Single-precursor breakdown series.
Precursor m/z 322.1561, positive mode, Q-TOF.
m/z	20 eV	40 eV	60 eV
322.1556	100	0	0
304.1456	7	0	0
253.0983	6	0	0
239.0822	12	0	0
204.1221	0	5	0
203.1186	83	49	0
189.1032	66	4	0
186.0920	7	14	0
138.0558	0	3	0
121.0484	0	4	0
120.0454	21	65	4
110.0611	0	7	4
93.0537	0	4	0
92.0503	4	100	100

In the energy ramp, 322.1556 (C19H20N3O2+) starts as the base peak and 92.0503 (C6H6N+) ends as it.
Ion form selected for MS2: [M+H]+. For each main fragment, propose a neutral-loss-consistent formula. 203.1186 C12H15N2O+; 189.1032 C11H13N2O+; 186.0920 C12H12NO+; 120.0454 C7H6NO+; 92.0503 C6H6N+. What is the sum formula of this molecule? C19H19N3O2. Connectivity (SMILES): Cc1ccc(C(=O)N2CCCCC2c2nc3ccccc3o2)nc1. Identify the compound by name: 2-[1-(5-methylpyridine-2-carbonyl)piperidin-2-yl]-1,3-benzoxazole.
